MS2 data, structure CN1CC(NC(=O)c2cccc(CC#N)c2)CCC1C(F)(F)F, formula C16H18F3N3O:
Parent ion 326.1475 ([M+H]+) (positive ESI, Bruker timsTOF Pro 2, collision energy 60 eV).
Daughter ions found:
30-100% at m/z 89.0393 116.0501 138.0530 [C5H7F3N+] 166.0844 [C7H11F3N+].
5-30% at m/z 82.0659 [C5H8N+] 96.0814 [C6H10N+] 97.0890 [C6H11N+] 112.0375 [C3H5F3N+] 144.0451 [C9H6NO+] 144.0579.
0-5% at m/z 94.0655 [C6H8N+] 110.0215 [C3H3F3N+] 116.0870 [C6H11FN+] 151.0607 [C6H8F3N+] 164.0684 [C7H9F3N+].
Collision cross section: 174.7
